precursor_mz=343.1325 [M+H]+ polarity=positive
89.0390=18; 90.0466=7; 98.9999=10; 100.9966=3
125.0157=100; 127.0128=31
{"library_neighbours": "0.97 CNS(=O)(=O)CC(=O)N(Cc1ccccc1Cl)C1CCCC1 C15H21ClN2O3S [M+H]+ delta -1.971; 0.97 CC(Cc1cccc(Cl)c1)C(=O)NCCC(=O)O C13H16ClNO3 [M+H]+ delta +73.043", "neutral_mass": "342.1247", "formula": "C18H19ClN4O", "precursor_ion": "C18H20ClN4O+", "diagnostic_ions": "125.0157 = chlorobenzyl", "smiles": "N#Cc1c[nH]c(C(=O)N2CCCN(Cc3ccc(Cl)cc3)CC2)c1", "instrument": "Bruker timsTOF Pro 2", "collision_energy": "60 eV", "ccs": "186.3"}
